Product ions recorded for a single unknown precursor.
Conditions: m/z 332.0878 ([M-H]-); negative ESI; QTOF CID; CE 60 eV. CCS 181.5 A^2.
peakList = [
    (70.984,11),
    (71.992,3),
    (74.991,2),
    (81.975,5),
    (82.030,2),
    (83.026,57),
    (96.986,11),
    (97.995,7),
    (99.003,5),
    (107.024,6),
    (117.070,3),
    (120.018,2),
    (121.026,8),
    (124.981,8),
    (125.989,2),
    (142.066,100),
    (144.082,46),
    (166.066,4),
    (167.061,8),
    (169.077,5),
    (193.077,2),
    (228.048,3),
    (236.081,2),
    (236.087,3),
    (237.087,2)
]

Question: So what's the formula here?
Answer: C16H16FN3O2S
Question: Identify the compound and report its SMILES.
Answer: C(=O)(c1csc(NC(C)=O)n1)N1CCC(F)(c2ccccc2)C1
